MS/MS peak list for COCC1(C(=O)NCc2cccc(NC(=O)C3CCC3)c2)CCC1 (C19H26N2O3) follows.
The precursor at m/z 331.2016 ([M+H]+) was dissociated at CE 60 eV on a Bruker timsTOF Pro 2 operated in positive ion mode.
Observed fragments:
106.066|100 (C7H8N+)
132.082|24 (C9H10N+)
160.077|17 (C10H10NO+)
117.058|16 (C8H7N+)
79.055|16 (C6H7+)
115.055|15
77.040|14 (C6H5+)
91.055|12 (C7H7+)
188.108|9 (C12H14NO+)
117.071|9
105.071|9
130.066|8 (C9H8N+)
128.064|8
142.066|7 (C10H8N+)
144.082|6 (C10H10N+)
145.090|6 (C10H11N+)
Collision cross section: 183.1
